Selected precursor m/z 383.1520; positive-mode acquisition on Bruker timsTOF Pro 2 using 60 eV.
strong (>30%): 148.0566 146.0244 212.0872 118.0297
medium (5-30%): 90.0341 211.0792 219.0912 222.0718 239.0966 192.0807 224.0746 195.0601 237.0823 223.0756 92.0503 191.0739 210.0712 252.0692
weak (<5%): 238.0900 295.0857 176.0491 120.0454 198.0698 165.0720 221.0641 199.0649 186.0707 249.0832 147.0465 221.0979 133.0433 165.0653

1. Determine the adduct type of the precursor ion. [M+H]+
2. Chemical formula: C20H19FN4O3
3. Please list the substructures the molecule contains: amide; benzene ring; indole; aryl fluoride
4. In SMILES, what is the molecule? c1(CC(=O)Nc2cccc(C(=O)NCCC(N)=O)c2)c[nH]c2ccc(F)cc12
